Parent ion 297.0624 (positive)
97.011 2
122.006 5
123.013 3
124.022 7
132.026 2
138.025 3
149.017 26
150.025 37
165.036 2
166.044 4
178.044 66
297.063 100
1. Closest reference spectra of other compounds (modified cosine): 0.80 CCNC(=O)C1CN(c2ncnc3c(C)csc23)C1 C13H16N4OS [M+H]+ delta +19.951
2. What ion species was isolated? [M+H]+
3. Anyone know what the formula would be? C12H10F2N4OS
4. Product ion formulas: 166.044 C7H8N3S+; 150.025 C7H6N2S+; 149.017 C7H5N2S+
5. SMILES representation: c1nc(NCc2cc(C(F)F)on2)c2c(C)csc2n1
6. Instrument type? Bruker timsTOF Pro 2
7. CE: stepped 20/40/60 eV
8. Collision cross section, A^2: 165.7
